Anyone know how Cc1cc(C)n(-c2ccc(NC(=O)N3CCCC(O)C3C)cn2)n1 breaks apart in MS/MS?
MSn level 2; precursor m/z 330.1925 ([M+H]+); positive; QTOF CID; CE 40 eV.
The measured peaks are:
strong (>30%): 215.0934 [C11H11N4O+]
medium (5-30%): 172.0636 174.0672 [C9H8N3O+]
weak (<5%): 171.0560 [C10H7N2O+]
